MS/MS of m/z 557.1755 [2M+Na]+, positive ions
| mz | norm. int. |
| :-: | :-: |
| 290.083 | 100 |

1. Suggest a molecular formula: C13H17NO3S
2. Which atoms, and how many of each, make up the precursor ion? C26H34N2NaO6S2+
3. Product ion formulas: 290.083 C13H17NNaO3S+
4. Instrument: Bruker timsTOF Pro 2
5. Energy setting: 40 eV
6. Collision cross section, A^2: 215.8
